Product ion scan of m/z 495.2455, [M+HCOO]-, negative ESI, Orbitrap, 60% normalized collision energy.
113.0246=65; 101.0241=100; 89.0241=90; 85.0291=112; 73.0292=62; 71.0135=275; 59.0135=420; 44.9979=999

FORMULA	C21H38O10
FRAGMENTS	101.0241 C4H5O3-; 85.0291 C4H5O2-; 71.0135 C3H3O2-; 59.0135 C2H3O2-; 44.9979 CHO2-
DIAGNOSTIC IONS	113.0246 = hexuronic-acid or hexose ring fragment; 59.0135 = acetate or sugar cross-ring ion
SMILES	CC(C)(OC1OC(CO)C(O)C(O)C1O)C1CCC(O)(CO)C2CC(O)C(C)(O)C2C1
NAME	Atractyloside B
